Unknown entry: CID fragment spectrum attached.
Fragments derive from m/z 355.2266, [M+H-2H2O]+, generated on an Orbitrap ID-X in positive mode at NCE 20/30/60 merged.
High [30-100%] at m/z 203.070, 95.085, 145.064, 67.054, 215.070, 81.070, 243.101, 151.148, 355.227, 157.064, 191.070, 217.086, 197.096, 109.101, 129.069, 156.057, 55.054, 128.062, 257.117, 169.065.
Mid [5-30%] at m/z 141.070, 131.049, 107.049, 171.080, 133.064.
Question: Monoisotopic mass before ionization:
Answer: 390.2406
Question: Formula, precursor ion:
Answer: C23H31O3+
Question: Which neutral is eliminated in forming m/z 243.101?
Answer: C8H16
Question: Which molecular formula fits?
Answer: C23H34O5
Question: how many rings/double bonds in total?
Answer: 7
Question: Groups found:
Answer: carboxylic acid; alcohol; benzene ring
Question: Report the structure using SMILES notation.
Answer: CCCCCC(O)CCC1C(O)CC2Cc3c(cccc3OCC(=O)O)CC21
Question: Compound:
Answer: Treprostinil
